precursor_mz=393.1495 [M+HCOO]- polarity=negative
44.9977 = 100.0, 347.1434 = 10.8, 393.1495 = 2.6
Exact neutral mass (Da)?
348.1508
Formula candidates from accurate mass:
C11H24N8OS2 (-0.4 ppm), C10H26ClFN6O2S (+0.7 ppm), C18H24N2O3S (+1.5 ppm), C14H28F3O2PS (+3.8 ppm), C15H23ClF2N4O (-4.4 ppm); 34 CHNOPSFCl formulas within 5 ppm
What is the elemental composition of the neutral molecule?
C18H24N2O3S
Which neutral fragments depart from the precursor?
CH2O2 (formic acid from the adduct) to 347.1434
Structural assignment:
Cc1noc(C)c1CCC(=O)NCC1(c2ccsc2)CCOCC1
Which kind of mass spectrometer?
Orbitrap ID-X
Energy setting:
stepped or merged NCE 15/20/60
